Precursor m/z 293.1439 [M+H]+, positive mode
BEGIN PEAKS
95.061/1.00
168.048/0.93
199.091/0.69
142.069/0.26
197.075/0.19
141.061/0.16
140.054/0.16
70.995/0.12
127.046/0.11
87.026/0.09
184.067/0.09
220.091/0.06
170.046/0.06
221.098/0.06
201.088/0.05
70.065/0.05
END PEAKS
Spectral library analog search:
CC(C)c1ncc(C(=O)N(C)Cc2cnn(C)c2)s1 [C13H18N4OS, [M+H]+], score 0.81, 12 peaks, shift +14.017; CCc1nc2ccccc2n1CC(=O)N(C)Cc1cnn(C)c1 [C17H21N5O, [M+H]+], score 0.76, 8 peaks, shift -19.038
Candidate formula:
C14H20N4OS
Tentative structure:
Cc1nc(C(C)C)sc1C(=O)N(C)Cc1cnn(C)c1
What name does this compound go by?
N,4-dimethyl-N-[(1-methyl-1H-pyrazol-4-yl)methyl]-2-(propan-2-yl)-1,3-thiazole-5-carboxamide
Which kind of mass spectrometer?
Bruker timsTOF Pro 2
Collision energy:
40 eV
CCS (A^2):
170.4
